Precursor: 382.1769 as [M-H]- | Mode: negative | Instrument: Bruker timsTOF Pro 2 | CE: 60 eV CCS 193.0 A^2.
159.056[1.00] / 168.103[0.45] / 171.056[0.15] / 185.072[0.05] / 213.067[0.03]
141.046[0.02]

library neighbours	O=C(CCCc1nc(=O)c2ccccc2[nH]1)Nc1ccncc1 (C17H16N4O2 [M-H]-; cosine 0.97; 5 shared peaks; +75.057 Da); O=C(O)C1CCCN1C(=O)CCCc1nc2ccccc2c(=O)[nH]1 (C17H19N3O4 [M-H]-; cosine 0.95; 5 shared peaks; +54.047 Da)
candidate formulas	C21H25N3O4 (-0.9 ppm), C22H21N7 (-4.4 ppm), C12H30N7O3PS (-7.0 ppm); 68 CHNOPSFCl formulas within 10 ppm
formula	C21H25N3O4
groups	carboxylic acid, amide, benzene ring, pyrrolidine, pyrimidine
smiles	O=C(O)C1CC2CCCCC2N1C(=O)CCCc1nc2ccccc2c(=O)[nH]1
